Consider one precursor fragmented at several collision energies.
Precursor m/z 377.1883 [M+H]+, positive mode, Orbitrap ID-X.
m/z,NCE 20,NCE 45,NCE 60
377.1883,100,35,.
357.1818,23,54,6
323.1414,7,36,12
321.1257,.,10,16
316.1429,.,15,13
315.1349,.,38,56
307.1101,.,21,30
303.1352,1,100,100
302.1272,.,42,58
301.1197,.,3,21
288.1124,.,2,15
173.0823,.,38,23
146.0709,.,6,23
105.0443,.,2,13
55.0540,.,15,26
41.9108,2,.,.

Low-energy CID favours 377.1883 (C21H22FN6+), whereas high-energy CID favours 303.1352 (C17H15N6+).
Formula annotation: C21H21FN6
Structure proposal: n1(C)cnc(-c2ccc(Nc3cc4c(ncn4CC4CC4)c(C)c3F)nc2)c1
